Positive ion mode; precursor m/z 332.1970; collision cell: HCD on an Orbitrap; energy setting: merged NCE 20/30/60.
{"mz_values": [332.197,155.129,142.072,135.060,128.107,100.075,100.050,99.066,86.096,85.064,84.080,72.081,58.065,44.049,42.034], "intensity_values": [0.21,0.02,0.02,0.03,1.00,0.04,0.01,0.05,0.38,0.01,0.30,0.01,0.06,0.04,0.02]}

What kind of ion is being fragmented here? [M+H]+
Formula: C18H25N3O3
Formula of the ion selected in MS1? C18H26N3O3+
Fragmentation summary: 128.107 C7H14NO+; 86.096 C5H12N+; 84.080 C5H10N+
What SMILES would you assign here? c1(N2CCCC2=O)ccccc1NC(=O)CN1CCCOC(C)C1
